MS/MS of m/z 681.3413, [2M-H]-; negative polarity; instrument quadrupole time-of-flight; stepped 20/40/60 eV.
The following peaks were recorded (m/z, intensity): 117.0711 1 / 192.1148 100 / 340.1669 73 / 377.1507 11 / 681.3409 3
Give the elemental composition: C19H23N3O3
Structure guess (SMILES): c1ccc(C(CNC(=O)c2cnn(C3CCCCC3)c2)C(=O)O)cc1
